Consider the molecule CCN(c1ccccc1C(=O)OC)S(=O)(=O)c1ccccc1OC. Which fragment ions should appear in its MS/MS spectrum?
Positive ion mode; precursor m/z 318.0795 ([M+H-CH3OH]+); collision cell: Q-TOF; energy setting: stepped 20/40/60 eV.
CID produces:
- > 30 %: 77.0401,171.0130,179.0946
- 5–30 %: 119.0138
